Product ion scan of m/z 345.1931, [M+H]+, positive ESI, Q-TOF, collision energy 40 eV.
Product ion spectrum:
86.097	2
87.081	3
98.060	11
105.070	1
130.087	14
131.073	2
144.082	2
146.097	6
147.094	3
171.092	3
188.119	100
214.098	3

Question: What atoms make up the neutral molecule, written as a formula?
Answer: C18H24N4O3
Question: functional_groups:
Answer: amide, methoxy, carbamate, benzene ring, pyrazole
Question: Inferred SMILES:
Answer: COC(=O)NC(C(=O)Nc1cc(-c2cc(C)cc(C)c2)n[nH]1)C(C)C
